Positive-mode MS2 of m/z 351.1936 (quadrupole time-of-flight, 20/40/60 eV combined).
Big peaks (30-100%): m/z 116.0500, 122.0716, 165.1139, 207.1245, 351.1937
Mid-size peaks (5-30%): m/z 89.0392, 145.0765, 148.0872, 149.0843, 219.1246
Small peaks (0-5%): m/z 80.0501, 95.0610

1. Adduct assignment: [M+H]+
2. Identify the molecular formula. C19H22N6O
3. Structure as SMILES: N#Cc1ccc(CNCCC(=O)N2CCN(c3ncccn3)CC2)cc1
4. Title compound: 4-[({3-oxo-3-[4-(pyrimidin-2-yl)piperazin-1-yl]propyl}amino)methyl]benzonitrile
